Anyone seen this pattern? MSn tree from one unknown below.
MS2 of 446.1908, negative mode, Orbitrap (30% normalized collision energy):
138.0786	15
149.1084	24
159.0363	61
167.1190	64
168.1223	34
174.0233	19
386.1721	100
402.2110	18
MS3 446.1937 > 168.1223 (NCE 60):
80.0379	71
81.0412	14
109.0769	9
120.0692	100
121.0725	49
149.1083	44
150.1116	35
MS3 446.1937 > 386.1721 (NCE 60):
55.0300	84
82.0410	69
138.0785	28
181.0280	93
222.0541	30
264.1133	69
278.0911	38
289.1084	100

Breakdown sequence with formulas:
C21H23F3N7O- -(F3H3)-> C21H20N7O-
{"adduct": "[M-H]-", "formula": "C21H24F3N7O", "smiles": "CNc1nc(C)nc(NC2CCCC(C(=O)NCc3ccc(C#N)cc3C(F)(F)F)C2)n1"}
